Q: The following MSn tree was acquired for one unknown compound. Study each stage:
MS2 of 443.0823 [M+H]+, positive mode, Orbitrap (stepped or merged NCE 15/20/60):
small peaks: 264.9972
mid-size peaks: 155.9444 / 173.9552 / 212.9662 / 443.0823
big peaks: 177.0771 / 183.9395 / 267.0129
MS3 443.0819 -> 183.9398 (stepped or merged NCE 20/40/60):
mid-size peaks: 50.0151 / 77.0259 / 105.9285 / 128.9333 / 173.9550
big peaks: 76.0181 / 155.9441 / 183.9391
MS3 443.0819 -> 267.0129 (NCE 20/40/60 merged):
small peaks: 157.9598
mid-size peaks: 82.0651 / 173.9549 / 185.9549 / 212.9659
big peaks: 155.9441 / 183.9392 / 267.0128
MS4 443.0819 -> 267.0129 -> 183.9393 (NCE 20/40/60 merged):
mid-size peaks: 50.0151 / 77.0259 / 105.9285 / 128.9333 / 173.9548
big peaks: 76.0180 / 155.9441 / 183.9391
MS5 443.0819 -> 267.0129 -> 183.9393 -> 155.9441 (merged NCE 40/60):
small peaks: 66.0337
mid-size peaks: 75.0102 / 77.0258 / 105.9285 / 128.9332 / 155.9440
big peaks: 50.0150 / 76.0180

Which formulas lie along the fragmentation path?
C19H20BrN6O2+ -(C13H17N5O)-> C6H3BrNO+
C19H20BrN6O2+ -(C8H8N4O)-> C11H12BrN2O+ -(C5H9N)-> C6H3BrNO+ -(CO)-> C5H3BrN+
FORMULA	C19H19BrN6O2
SMILES	C1CN(C(=O)c2cncc(Br)c2)CCC1Oc1ncc(-c2cnn(C)c2)cn1
